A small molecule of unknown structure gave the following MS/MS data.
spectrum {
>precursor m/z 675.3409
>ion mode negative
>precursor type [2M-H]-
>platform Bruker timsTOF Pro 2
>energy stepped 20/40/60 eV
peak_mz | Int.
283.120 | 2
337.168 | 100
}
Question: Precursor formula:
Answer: C38H43N8O4-
Question: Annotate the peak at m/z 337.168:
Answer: C19H21N4O2-
Question: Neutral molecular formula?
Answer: C19H22N4O2
Question: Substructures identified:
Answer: amide; benzene ring; piperazine; imidazole
Question: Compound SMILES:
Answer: O=C(c1ccc2[nH]cnc2c1)N1CCN(C(=O)C2CC=CCC2)CC1
